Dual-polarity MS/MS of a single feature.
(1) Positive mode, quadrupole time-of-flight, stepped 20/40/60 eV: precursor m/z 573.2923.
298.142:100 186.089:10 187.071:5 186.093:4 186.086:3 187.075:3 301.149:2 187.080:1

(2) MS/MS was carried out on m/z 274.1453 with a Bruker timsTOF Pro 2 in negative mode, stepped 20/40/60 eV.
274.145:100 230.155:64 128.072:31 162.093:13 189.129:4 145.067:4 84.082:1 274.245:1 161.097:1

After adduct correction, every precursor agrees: 275.1515 from 573.2923 as [2M+Na]+; 275.1526 from 274.1453 as [M-H]-.
- State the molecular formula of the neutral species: C16H21NO3
- For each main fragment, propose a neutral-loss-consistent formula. from the [M-H]- precursor, 230.155 C15H20NO-, 162.093 C10H12NO-, 145.067 C10H9O-, 128.072 C6H10NO2-
- Tentative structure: CC(Cc1ccccc1)C(=O)NC(C)(C(=O)O)C1CC1
